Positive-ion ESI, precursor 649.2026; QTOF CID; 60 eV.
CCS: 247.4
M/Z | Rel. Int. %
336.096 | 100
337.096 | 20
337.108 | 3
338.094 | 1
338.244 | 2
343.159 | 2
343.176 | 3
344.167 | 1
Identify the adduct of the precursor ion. [2M+Na]+
Enter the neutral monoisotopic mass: 313.1063
Top-ranked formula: C16H15N3O4
